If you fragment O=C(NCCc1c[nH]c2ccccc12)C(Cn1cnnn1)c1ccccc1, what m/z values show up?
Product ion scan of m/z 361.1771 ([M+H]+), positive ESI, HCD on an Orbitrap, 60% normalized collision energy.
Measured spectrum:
#Peak m/z	Int.	Annotation
91.054	8	C7H7+
103.054	5	C8H7+
115.054	5	C9H7+
117.070	19	C9H9+
120.081	25	C8H10N+
130.065	5	C9H8N+
143.073	14	C10H9N+
144.081	100	C10H10N+
145.065	3	C10H9O+
145.076	4
154.065	6	C11H8N+
155.060	4
